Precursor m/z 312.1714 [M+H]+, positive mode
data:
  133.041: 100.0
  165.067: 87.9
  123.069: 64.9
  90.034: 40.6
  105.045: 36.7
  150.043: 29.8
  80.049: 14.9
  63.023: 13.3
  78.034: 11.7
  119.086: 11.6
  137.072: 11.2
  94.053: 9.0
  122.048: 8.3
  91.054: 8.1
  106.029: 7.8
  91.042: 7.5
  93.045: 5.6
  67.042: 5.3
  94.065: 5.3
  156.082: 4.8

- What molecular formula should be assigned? C18H21N3O2
- Elemental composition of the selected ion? C18H22N3O2+
- Calc. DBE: 10
- Annotated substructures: methoxy; urea; benzene ring; pyridine
- Elucidated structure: n1ccc(CNC(=O)N2CCc3cc(C)ccc3C2)cc1OC
- Name: N-[(2-methoxypyridin-4-yl)methyl]-6-methyl-1,2,3,4-tetrahydroisoquinoline-2-carboxamide
- Instrument: Bruker timsTOF Pro 2
- Collision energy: 60 eV
- Collision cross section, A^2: 177.5
